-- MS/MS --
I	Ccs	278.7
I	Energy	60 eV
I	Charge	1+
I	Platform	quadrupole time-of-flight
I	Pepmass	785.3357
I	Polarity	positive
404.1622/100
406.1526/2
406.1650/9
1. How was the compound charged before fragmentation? [2M+Na]+
2. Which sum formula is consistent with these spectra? C18H27N3O4S
3. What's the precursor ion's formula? C36H54N6NaO8S2+
